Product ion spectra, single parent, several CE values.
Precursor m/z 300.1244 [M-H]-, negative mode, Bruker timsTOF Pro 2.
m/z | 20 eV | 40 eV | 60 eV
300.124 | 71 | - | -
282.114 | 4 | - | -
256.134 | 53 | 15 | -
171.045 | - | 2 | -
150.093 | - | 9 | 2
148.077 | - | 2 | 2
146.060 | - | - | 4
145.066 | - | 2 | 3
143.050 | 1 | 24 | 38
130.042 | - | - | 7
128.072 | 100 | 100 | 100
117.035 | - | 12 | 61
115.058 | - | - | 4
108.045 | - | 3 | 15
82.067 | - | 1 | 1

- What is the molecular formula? C17H19NO4
- Assigned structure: O=C(O)C1CCCCN1C(=O)CCc1cc2ccccc2o1
